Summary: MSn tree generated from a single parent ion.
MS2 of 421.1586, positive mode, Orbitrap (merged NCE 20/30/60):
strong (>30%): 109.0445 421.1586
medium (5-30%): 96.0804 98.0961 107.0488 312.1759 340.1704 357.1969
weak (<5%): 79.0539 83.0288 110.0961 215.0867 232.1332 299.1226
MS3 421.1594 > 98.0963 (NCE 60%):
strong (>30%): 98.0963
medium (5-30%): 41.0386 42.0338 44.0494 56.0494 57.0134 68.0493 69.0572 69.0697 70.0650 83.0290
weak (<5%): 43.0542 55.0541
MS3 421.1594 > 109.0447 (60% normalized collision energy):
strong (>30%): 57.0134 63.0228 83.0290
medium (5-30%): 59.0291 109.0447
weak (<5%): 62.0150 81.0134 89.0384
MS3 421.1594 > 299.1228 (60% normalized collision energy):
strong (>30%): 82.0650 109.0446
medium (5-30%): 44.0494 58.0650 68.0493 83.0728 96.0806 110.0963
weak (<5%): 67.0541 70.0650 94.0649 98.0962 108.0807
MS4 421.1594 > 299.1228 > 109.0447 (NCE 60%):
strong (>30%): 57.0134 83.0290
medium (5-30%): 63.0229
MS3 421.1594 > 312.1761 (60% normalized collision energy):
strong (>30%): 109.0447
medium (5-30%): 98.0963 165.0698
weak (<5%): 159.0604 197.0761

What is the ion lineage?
C21H26FN2O4S+ -(C15H14FNO4S)-> C6H12N+
C21H26FN2O4S+ -(C14H20N2O4S)-> C7H6F+
C21H26FN2O4S+ -(C7H6O2)-> C14H20FN2O2S+ -(C7H14N2O2S)-> C7H6F+
Question: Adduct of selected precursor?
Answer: [M+H]+
Question: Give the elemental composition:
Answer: C21H25FN2O4S
Question: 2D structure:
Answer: O=C(COc1ccccc1)N1CCC(CNS(=O)(=O)Cc2cccc(F)c2)CC1
